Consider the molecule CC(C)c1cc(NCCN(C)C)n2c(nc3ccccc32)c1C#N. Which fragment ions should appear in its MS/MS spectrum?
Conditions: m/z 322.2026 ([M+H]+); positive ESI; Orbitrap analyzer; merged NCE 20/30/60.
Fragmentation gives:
strong (>30%): 72.0806 162.1024 277.1454 322.2033
medium (5-30%): 125.0705 261.1137 262.1215
weak (<5%): 42.0338 44.0494 70.0650 91.0538 134.0709 147.0787 209.0949 233.0824
